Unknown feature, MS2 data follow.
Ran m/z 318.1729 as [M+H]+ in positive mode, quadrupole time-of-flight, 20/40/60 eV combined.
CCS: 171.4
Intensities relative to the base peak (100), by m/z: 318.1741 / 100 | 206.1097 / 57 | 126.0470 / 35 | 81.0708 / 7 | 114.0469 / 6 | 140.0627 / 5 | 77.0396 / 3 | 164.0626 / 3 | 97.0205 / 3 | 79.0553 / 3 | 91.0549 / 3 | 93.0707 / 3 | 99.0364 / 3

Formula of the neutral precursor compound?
C16H20FN5O
Translate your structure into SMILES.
CC(C)c1noc(C23CCCC2CN(c2ncc(F)cn2)C3)n1
